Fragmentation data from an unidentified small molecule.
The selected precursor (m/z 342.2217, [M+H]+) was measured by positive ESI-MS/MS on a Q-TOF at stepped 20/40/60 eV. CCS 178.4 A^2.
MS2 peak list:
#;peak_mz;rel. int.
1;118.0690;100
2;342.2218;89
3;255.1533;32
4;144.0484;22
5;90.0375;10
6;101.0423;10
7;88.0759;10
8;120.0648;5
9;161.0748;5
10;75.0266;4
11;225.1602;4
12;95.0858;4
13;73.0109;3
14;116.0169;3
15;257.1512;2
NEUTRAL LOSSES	C4H9NO (morpholine) to 255.1533
FORMULA	C17H31N3O2S
SMILES	O=C(NCC1(N2CCOCC2)CCCCC1)N1CCCSCC1
